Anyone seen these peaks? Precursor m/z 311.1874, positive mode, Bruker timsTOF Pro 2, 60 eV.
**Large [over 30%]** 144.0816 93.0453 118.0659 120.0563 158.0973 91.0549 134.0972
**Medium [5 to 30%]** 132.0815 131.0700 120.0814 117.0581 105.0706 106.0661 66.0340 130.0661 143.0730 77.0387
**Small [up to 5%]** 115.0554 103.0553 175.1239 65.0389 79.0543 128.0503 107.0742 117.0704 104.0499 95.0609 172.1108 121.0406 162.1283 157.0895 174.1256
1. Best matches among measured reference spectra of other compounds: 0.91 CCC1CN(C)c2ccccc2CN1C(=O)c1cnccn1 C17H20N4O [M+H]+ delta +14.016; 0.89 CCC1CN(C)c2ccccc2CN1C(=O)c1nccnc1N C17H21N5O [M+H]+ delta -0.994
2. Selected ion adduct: [M+H]+
3. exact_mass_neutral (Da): 310.1794
4. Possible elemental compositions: C15H31FOS2 (+0.3 ppm), C18H22N4O (+2.5 ppm), C17H26O5 (+6.8 ppm); 23 CHNOPSFCl formulas within 10 ppm
5. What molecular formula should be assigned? C18H22N4O
6. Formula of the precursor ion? C18H23N4O+
7. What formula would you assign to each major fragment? 158.0973 C11H12N+; 144.0816 C10H10N+; 120.0563 C6H6N3+; 118.0659 C8H8N+; 93.0453 C5H5N2+
8. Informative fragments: 91.0549 = benzyl/tropylium
9. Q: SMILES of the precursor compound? CCC1CN(C)c2ccccc2CN1C(=O)c1cnc(C)cn1
